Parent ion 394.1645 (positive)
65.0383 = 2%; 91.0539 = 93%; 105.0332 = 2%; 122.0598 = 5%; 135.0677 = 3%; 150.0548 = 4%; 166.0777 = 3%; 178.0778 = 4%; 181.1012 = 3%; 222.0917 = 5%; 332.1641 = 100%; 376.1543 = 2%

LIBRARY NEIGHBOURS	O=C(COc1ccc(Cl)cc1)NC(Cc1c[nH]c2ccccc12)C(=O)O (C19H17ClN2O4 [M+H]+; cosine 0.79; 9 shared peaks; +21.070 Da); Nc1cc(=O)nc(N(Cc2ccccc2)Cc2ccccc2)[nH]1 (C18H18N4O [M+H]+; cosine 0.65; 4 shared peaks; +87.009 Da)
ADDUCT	[M+H]+
FORMULA	C23H23NO5
PRECURSOR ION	C23H24NO5+
FRAGMENTS	332.1641 C22H22NO2+, 222.0917 C15H12NO+, 91.0539 C7H7+
SMILES	OC(=O)C(N)C(O)c1ccc(OCc2ccccc2)c(OCc2ccccc2)c1
INSTRUMENT	Orbitrap ID-X
COLLISION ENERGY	stepped or merged NCE 15/20/60
